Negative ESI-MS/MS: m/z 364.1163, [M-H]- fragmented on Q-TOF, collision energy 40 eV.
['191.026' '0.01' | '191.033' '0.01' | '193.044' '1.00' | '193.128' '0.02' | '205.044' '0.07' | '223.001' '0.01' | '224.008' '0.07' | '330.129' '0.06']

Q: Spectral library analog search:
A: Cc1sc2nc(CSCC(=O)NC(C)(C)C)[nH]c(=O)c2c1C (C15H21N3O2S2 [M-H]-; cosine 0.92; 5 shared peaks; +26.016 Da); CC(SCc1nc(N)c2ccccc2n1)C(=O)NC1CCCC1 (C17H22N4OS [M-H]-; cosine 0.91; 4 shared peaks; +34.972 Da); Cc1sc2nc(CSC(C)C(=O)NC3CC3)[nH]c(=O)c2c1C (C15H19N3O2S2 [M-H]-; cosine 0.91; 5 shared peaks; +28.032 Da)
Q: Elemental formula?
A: C17H23N3O2S2
Q: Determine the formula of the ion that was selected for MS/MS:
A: C17H22N3O2S2-
Q: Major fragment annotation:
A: 224.008 C9H8N2OS2-, 193.044 C9H9N2OS-
Q: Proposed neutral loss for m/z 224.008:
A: C8H14NO
Q: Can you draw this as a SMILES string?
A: Cc1sc2nc(CSCC(=O)NC3CCCCC3)[nH]c(=O)c2c1C
